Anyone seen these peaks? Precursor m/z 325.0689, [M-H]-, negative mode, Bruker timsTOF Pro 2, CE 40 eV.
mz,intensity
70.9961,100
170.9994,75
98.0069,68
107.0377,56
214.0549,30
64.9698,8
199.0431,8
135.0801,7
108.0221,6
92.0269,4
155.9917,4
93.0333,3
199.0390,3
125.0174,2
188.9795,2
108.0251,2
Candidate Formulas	C14H18N2O3S2 (+0.9 ppm), C11H14ClF3N4O2 (+1.3 ppm), C11H11FN6O5 (-4.0 ppm), C8H19N6O2PS2 (+4.1 ppm); 84 CHNOPSFCl formulas within 10 ppm
Formula	C14H18N2O3S2
Smiles	O=S(=O)(NCc1scnc1C)c1ccc(OC(C)C)cc1
Name	N-[(4-methyl-1,3-thiazol-5-yl)methyl]-4-(propan-2-yloxy)benzene-1-sulfonamide
